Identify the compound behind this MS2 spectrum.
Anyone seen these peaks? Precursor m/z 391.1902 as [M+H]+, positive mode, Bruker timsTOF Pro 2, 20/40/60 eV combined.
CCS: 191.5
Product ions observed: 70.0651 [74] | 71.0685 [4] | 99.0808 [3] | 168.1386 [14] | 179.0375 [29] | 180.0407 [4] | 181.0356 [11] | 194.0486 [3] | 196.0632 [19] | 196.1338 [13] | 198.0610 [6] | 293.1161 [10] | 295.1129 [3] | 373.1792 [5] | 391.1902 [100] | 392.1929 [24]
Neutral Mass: 390.1823
Precursor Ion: C20H28ClN4O2+
Fragments: 196.0632 C9H11ClN3+; 179.0375 C9H8ClN2+; 70.0651 C4H8N+
Diagnostic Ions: 70.0651 = pyrrolinium (proline/pyrrolidine immonium)
Formula: C20H27ClN4O2
Rdbe: 9
Groups: amide, benzene ring, pyrrolidine, imidazole, aryl chloride
Smiles: Cn1c(CNC(=O)C2CCCN2C(=O)CC(C)(C)C)nc2cccc(Cl)c21
